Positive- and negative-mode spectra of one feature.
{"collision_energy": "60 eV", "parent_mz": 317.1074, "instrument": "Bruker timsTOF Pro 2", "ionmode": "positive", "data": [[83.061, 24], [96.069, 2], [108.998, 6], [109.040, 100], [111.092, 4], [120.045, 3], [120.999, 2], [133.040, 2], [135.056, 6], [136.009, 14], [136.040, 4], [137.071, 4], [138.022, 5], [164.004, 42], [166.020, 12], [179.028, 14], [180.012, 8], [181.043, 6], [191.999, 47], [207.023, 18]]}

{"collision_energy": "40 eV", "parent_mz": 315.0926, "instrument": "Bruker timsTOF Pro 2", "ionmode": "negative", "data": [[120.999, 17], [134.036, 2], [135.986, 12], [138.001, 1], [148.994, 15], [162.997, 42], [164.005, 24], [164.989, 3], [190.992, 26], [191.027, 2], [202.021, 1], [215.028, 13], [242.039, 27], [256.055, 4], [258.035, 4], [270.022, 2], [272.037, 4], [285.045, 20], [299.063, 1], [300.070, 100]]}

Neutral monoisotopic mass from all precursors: 316.1001 from 317.1074 as [M+H]+, 316.0999 from 315.0926 as [M-H]-.
What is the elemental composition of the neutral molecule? C15H16N4O2S. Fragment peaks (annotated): from the [M+H]+ precursor, 207.023 C9H7N2O2S+, 191.999 C8H4N2O2S+, 164.004 C7H4N2OS+, 109.040 C5H5N2O+, 83.061 C4H7N2+. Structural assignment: CCn1nc(C)cc1C(=O)Nc1nc2ccc(OC)cc2s1.
